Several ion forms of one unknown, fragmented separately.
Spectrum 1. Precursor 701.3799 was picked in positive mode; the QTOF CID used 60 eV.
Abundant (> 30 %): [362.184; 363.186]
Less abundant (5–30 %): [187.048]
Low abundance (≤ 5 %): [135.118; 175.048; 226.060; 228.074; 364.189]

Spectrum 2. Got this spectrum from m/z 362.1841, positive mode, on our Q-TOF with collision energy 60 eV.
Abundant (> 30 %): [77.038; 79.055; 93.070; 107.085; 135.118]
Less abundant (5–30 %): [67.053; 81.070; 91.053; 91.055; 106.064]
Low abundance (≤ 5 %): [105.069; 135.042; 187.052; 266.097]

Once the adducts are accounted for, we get 339.1953 from 701.3799 as [2M+Na]+, 339.1949 from 362.1841 as [M+Na]+.
1. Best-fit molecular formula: C20H25N3O2
2. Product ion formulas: from the [M+Na]+ precursor, 135.118 C10H15+, 107.085 C8H11+, 93.070 C7H9+, 81.070 C6H9+, 79.055 C6H7+
3. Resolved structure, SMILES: COc1ccnc(C(=O)N(CCC#N)C23CC4CC(CC(C4)C2)C3)c1
